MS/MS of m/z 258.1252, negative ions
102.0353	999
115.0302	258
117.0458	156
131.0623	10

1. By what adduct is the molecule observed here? [M-H]-
2. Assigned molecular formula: C14H17N3O2
3. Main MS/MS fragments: 117.0458 C7H5N2-, 115.0302 C7H3N2-, 102.0353 C7H4N-
4. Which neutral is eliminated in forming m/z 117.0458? C7H11NO2
5. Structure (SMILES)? N#Cc1ccc(NCC(=O)NC2CCOCC2)cc1
6. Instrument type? Bruker timsTOF Pro 2
7. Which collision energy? 60 eV
8. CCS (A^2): 166.1
